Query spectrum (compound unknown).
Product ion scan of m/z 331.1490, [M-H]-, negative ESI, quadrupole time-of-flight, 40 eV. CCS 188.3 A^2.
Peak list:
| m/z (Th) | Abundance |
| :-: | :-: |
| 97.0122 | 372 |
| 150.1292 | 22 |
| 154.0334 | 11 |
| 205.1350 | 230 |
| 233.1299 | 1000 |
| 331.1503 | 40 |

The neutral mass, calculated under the [M-H]- assumption, is 331.1490 + 1.0073 = 332.1563 Da.
Filtering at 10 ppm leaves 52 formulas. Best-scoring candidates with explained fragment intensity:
C11H24N8S2 -0.8 ppm, 100%
C18H24N2O2S +1.3 ppm, 100%
C13H25ClN6S +3.9 ppm, 100%
C15H22F2N2O4 +4.6 ppm, 100%
Fragment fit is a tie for C18H24N2O2S and C11H24N8S2. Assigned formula C18H24N2O2S (+1.3 ppm, RDBE 8).
Which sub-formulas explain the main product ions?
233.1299 C13H17N2O2-, loss of C5H6S
205.1350 C12H17N2O-, loss of C6H6OS
97.0122 C5H5S-, loss of C13H18N2O2
Assigned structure Cc1ccc(C(=O)NCC(=O)NC23CC4CC(CC(C4)C2)C3)s1; molecular formula C18H24N2O2S.
